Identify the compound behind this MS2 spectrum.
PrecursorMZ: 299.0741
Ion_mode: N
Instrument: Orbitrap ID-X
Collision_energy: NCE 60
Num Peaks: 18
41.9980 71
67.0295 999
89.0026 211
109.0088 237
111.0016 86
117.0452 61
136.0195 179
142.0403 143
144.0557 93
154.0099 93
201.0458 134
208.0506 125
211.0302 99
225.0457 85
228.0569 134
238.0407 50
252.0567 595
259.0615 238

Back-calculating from [M-H]-, 299.0741 + 1.0073 yields a neutral mass of 300.0814 Da.
Exam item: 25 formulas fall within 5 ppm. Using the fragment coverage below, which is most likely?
C8H18FN4O3PS -2.5 ppm, 71%
C15H10F2N4O -3.0 ppm, 91%
C9H18ClFN4O2S -3.1 ppm, 62%
C7H12ClF3N8 -3.9 ppm, 68%
The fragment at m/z 144.0557 argues against C8H18FN4O3PS, since only C15H10F2N4O gives a fit, namely C8H6N3-.
Top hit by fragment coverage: C15H10F2N4O [-3.0 ppm, RDBE 12]
Reading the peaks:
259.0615 C15H7N4O-, loss of F2H2
144.0557 C8H6N3-, loss of C7H3F2NO
142.0403 C8H4N3-, loss of C7H5F2NO
89.0026 C6HO-, loss of C9H8F2N4
67.0295 C3H3N2-, loss of C12H6F2N2O
Substructure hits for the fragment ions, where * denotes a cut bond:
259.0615 *c1ccc(*)c(NC(=O)c2ccc(-n3cccn3)nc2)c1
144.0557 *c1ccc(-n2cccn2)nc1
142.0403 *c1ccc(-n2cccn2)nc1
67.0295 *n1cccn1
The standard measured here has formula C15H10F2N4O and structure c1cc(F)cc(NC(=O)c2ccc(-n3cccn3)nc2)c1F.
